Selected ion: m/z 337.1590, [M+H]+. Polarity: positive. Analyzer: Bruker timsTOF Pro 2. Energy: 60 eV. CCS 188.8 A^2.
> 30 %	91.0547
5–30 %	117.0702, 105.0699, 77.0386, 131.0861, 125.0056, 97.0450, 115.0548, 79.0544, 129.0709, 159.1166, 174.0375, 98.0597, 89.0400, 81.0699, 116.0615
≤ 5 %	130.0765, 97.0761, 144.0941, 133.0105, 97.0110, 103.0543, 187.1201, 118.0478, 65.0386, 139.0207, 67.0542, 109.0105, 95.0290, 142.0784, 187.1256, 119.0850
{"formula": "C17H24N2O3S", "groups": "lactam; sulfonamide; benzene ring", "smiles": "O=C1CCN(S(=O)(=O)c2ccc(C3CCCCC3)cc2)CCN1"}
